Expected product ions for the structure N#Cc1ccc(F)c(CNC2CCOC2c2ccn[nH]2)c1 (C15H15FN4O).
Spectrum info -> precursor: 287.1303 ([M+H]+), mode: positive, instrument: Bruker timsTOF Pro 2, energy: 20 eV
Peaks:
m/z|Rel. Int. (%)|assignment
109.075|31|C6H9N2+
137.069|29|C7H9N2O+
137.074|100|
257.122|33|
258.127|27|C14H15FN4+
269.119|59|C15H14FN4+
Collision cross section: 185.5
